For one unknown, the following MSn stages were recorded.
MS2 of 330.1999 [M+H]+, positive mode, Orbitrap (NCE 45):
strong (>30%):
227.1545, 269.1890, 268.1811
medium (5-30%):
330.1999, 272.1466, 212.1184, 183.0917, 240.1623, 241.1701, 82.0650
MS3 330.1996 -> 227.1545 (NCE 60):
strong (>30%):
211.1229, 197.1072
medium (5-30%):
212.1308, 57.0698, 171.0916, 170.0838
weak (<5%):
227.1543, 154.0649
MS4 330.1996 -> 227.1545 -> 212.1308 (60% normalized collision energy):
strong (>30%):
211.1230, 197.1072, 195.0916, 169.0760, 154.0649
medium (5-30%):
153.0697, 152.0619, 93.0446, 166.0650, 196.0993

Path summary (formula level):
C19H28N3S+ -(C4H9NS)-> C15H19N2+ -(CH3)-> C14H16N2+
Formula: C19H27N3S
Smiles: CCSC1=NC2(CCNCC2)N=C1c1ccc(C(C)(C)C)cc1
